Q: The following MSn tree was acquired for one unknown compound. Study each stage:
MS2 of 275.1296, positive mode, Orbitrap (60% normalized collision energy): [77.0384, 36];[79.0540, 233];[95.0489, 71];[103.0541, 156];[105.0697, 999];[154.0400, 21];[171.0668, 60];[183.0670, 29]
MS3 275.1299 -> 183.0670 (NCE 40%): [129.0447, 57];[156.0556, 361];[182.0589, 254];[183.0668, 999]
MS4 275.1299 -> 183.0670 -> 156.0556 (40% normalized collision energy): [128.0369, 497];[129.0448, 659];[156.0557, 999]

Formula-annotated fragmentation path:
C17H15N4+ -(C7H8)-> C10H7N4+ -(CHN)-> C9H6N3+
Which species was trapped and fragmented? [M+H]+. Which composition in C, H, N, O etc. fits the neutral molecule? C17H14N4. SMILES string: N#Cc1ccc2ncnc(NCCc3ccccc3)c2c1. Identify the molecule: Senexin A.
